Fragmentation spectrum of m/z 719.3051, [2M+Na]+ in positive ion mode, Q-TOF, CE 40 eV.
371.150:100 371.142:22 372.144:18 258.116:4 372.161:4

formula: C20H20N4O2
